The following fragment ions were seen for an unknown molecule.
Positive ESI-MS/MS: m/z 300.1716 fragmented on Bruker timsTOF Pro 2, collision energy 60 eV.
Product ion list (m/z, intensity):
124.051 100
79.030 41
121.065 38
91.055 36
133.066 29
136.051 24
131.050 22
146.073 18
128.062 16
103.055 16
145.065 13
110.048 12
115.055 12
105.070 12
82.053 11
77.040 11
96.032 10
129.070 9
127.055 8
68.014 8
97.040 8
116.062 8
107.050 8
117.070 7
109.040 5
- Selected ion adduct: [M+H]+
- Mass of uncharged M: 299.1634
- What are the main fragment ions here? 124.051 C5H6N3O+, 121.065 C8H9O+, 79.030 C4H3N2+
- From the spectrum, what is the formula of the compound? C17H21N3O2
- Proposed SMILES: CCOc1cc(N2CCC(c3ccc(OC)cc3)C2)ncn1
